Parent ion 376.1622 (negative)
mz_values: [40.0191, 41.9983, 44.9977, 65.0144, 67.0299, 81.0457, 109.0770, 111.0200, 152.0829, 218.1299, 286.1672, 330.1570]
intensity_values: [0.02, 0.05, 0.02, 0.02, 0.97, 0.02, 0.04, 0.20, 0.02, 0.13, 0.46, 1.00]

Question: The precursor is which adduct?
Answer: [M+HCOO]-
Question: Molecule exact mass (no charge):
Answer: 331.1644
Question: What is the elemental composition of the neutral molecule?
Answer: C16H21N5O3
Question: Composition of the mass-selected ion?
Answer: C17H22N5O5-
Question: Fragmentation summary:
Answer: 330.1570 C16H20N5O3-; 286.1672 C15H20N5O-; 67.0299 C3H3N2-
Question: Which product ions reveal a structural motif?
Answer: 41.9983 = cyanate
Question: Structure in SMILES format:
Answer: CCCc1cc(C(=O)N2CCC(n3cc(C(=O)O)cn3)CC2)n[nH]1
Question: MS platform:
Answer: Orbitrap ID-X, MSn scans merged into one pseudo-MS2
Question: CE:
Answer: merged NCE 15/20/40/60
